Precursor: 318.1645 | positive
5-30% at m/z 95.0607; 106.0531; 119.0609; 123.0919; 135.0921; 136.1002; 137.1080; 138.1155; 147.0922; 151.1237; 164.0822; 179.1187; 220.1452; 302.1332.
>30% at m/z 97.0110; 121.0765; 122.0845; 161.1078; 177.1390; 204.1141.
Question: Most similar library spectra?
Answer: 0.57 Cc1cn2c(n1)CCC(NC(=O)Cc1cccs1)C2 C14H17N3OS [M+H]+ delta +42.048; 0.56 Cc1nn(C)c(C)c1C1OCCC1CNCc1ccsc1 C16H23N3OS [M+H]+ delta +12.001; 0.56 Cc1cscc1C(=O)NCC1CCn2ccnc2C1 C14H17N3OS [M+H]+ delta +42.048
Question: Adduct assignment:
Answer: [M+H]+
Question: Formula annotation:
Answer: C17H23N3OS
Question: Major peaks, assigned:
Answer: 204.1141 C11H14N3O+; 161.1078 C10H13N2+; 122.0845 C7H10N2+; 121.0765 C7H9N2+; 97.0110 C5H5S+
Question: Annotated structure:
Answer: CC(C)(C)c1cn2c(n1)CCC(NC(=O)Cc1ccsc1)C2
Question: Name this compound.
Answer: N-{2-tert-butyl-5H,6H,7H,8H-imidazo[1,2-a]pyridin-6-yl}-2-(thiophen-3-yl)acetamide
Question: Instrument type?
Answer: Bruker timsTOF Pro 2
Question: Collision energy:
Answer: 60 eV
Question: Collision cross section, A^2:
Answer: 180.1
